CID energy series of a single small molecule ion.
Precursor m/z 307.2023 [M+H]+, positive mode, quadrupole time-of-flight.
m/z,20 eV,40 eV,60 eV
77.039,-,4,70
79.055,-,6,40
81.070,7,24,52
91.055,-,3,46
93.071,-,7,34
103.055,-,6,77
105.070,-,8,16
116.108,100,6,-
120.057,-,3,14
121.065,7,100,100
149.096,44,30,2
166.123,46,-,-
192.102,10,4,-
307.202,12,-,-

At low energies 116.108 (C6H14NO+) dominates the spectrum; 121.065 (C8H9O+) does so at high energies.
Which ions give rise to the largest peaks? 166.123 C10H16NO+, 149.096 C10H13O+, 121.065 C8H9O+, 120.057 C8H8O+, 116.108 C6H14NO+, 105.070 C8H9+, 103.055 C8H7+, 93.071 C7H9+
Formula: C17H26N2O3
Best-matching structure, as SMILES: CCOc1ccccc1CCNC(=O)NC1(CO)CCCC1
